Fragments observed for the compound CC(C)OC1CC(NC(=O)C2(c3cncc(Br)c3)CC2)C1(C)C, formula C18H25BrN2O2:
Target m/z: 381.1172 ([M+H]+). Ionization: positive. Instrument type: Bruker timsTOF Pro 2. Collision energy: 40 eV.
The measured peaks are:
BEGIN PEAKS
- 341.069: 0.02
- 295.045: 0.12 C13H16BrN2O+
- 267.013: 0.09 C11H12BrN2O+
- 240.996: 0.07 C9H10BrN2O+
- 223.971: 0.24 C9H7BrNO+
- 199.990: 0.06
- 195.976: 0.89 C8H7BrN+
- 117.058: 1.00 C8H7N+
- 116.050: 0.16 C8H6N+
- 81.070: 0.09 C6H9+
END PEAKS
Ion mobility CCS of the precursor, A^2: 197.1
